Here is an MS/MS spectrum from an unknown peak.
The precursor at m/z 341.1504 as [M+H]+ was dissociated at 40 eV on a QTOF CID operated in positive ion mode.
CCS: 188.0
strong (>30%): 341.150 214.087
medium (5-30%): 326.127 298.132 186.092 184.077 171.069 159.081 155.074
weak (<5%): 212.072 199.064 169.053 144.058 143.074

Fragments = 214.087 C13H12NO2+; 186.092 C12H12NO+; 171.069 C11H9NO+
Formula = C19H20N2O4
Rdbe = 11
Groups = carboxylic acid; amide; methoxy; benzene ring; pyridine; pyrrolidine
Smiles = COc1ccc(-c2cncc(C(=O)N3CCC(C)(C(=O)O)C3)c2)cc1
